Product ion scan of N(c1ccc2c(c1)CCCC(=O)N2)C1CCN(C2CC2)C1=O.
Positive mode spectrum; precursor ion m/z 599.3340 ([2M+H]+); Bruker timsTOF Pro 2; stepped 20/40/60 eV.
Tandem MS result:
mz,intensity,formula
201.104,5,C12H13N2O+
203.120,5,C12H15N2O+
243.114,5,C14H15N2O2+
300.172,100,C17H22N3O2+
CCS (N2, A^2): 240.5
